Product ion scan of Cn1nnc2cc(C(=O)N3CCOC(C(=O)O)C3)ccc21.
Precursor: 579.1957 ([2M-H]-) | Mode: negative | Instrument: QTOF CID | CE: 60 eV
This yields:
**> 30 %** 289.0939
**5–30 %** 176.0465	219.0890	245.1042
